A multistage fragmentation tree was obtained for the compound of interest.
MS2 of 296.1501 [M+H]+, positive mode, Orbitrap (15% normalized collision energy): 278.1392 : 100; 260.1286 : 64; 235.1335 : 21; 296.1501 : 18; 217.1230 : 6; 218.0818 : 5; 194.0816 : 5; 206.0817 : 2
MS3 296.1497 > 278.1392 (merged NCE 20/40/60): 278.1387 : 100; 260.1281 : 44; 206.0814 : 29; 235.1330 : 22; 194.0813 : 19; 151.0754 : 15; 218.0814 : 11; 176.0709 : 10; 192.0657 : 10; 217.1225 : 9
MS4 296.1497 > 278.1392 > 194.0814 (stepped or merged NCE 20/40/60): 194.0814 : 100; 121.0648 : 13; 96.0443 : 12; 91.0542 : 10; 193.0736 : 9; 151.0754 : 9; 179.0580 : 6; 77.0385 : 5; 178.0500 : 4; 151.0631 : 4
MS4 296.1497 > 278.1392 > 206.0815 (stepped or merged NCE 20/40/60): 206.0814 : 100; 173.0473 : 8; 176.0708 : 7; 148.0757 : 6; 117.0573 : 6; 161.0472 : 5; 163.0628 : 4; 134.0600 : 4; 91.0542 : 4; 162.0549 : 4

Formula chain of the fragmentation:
C15H22NO5+ -(H2O)-> C15H20NO4+ -(C5H8O)-> C10H12NO3+
C15H22NO5+ -(H2O)-> C15H20NO4+ -(C4H8O)-> C11H12NO3+
Formula	C15H21NO5
Smiles	COc1c(C)c(OCC(O)C(C)(C)O)cc2c1CNC2=O
Name	Arcopiniol C
